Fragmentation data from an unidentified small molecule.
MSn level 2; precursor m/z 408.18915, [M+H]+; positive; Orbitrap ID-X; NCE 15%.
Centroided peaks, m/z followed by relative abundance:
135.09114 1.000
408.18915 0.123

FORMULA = C21H24F3N3O2
GROUPS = amide; benzene ring; pyrazole; trifluoromethyl
SMILES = Cn1nc(CN(C(=O)c2ccc(OC(F)(F)F)cc2)C2CCCC2)cc1C1CC1
